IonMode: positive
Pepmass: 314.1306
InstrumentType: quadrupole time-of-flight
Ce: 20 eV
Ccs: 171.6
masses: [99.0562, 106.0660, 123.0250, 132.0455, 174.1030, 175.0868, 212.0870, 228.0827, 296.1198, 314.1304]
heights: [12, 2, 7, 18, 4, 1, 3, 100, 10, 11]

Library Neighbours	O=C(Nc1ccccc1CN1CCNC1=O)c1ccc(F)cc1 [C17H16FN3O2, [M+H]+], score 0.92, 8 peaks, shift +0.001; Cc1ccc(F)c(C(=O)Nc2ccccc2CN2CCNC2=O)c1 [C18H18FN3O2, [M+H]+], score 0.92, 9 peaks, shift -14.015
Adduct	[M+H]+
Formula	C17H16FN3O2
Neutral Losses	H2O (water) to 296.1198
Smiles	c1ccc(F)cc1C(=O)Nc1ccccc1CN1CCNC1=O
Name	3-fluoro-N-{2-[(2-oxoimidazolidin-1-yl)methyl]phenyl}benzamide
